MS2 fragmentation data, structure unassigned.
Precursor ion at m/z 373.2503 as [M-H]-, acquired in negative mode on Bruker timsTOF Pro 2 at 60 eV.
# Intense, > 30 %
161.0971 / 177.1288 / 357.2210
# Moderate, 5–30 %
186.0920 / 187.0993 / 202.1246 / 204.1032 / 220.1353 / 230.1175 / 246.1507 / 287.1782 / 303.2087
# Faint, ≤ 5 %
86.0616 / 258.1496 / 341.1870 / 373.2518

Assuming [M-H]-, subtracting the adduct gives 373.2503 + 1.0073 = 374.2576 Da for the neutral.
Searched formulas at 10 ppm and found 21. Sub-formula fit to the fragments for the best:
C15H34N8OS -0.1 ppm, 89%
C22H34N2O3 +1.7 ppm, 99%
C16H35N6O2P +4.4 ppm, 81%
C20H31FN6 -4.9 ppm, 76%
C22H34N2O3 (+1.7 ppm, RDBE 7) gives the best fit to the product ions.
Proposed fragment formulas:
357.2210 C21H29N2O3-, loss of CH4
287.1782 C17H23N2O2-, loss of C5H10O
246.1507 C15H20NO2-, loss of C7H13NO
220.1353 C13H18NO2-, loss of C9H15NO
204.1032 C12H14NO2-, loss of C10H19NO
202.1246 C13H16NO-, loss of C9H17NO2
186.0920 C12H12NO-, loss of C10H21NO2
177.1288 C12H17O-, loss of C10H16N2O2
161.0971 C11H13O-, loss of C11H20N2O2
Substructure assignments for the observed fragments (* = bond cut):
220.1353 *NC(=O)c1cc(C(C)C)cc(C(C)C)c1O
202.1246 *NC(=O)c1cc(C(C)C)cc(C(C)C)c1*
177.1288 *c1cc(C(C)C)cc(C(C)C)c1O
These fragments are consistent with 2-hydroxy-N-[1-(2-methylpropanoyl)piperidin-4-yl]-3,5-bis(propan-2-yl)benzamide, C22H34N2O3 (CC(C)C(=O)N1CCC(NC(=O)c2cc(C(C)C)cc(C(C)C)c2O)CC1).
